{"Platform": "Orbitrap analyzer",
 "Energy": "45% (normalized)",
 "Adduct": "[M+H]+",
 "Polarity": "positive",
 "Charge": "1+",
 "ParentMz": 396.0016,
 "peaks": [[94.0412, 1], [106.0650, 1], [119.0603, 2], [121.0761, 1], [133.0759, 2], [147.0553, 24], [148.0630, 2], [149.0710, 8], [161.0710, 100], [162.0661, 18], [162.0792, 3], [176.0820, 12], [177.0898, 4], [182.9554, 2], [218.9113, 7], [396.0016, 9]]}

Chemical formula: C15H14BrN3O3S. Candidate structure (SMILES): Cn1nccc1-c1ccc(CNS(=O)(=O)c2ccccc2Br)o1.
